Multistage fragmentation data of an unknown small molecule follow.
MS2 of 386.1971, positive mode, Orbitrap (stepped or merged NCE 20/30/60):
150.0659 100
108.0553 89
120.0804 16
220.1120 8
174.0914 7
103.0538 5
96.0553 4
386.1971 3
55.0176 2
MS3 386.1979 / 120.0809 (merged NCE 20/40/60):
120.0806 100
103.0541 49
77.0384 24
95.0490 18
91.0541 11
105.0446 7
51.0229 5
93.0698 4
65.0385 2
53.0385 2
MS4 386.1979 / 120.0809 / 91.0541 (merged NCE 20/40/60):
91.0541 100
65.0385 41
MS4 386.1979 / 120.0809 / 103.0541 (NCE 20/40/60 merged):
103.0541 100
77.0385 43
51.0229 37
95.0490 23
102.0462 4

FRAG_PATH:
C23H24N5O+, minus C15H14N4O gives C8H10N+, minus CH3N gives C7H7+
C23H24N5O+, minus C15H14N4O gives C8H10N+, minus H3N gives C8H7+
Which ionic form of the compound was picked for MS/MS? [M+H]+
Molecular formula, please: C23H23N5O
Predicted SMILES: O=C(CCNc1ncccn1)NCC(c1ccccc1)c1c[nH]c2ccccc12
